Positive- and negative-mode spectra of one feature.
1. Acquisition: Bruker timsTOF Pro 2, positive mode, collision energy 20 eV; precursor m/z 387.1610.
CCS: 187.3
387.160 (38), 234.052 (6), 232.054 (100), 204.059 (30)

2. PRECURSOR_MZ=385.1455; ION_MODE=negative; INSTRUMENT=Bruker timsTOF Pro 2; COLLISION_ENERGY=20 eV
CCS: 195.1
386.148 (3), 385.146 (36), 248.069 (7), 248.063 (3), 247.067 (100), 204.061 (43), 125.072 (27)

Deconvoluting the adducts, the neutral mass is 386.1537 from 387.1610 as [M+H]+; 386.1528 from 385.1455 as [M-H]-.
Neutral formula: C18H22N6O2S
Identify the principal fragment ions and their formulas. from the [M+H]+ precursor, 232.054 C11H10N3OS+; 204.059 C10H10N3S+
What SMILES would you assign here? CC(C)c1noc(CCNC(=O)C2CCCN2c2ncnc3sccc23)n1
